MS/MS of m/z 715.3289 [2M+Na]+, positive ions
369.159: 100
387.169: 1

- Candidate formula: C19H23FN2O3
- Instrument: Bruker timsTOF Pro 2
- Collision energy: 40 eV
- CCS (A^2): 256.4
